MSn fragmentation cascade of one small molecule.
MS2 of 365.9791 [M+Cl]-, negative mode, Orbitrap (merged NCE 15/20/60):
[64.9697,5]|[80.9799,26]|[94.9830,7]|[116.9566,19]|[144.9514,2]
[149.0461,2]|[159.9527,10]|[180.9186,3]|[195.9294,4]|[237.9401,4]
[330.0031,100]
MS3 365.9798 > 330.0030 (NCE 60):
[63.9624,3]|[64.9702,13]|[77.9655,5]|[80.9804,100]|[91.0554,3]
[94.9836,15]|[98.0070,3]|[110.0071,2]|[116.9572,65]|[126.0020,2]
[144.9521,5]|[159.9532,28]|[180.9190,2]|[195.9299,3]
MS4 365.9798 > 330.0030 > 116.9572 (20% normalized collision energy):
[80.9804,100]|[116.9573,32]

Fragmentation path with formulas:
C13H14Cl2NO3S2- -(ClH)-> C13H13ClNO3S2- -(C9H11NO3S)-> C4H2ClS-
Formula	C13H14ClNO3S2
Smiles	O=S(=O)(NCC(O)Cc1ccccc1)c1ccc(Cl)s1
